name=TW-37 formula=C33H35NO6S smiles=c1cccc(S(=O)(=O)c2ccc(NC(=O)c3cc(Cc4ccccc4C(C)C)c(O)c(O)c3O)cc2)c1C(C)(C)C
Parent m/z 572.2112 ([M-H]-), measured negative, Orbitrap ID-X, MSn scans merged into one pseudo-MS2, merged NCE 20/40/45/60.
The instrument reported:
	283.096/100 C17H15O4-
	301.107/78
	572.209/64 C33H34NO6S-
	255.102/47 C16H15O3-
	239.107/17 C16H15O2-
	183.118/9
	227.107/8 C15H15O2-
	124.016/6 C6H4O3-
	257.117/6 C16H17O3-
	240.042/6 C14H8O4-
	212.047/4 C13H8O3-
	152.011/4 C7H4O4-
	68.998/3
	237.091/3 C16H13O2-
	239.071/3 C15H11O3-
	214.063/2 C13H10O3-
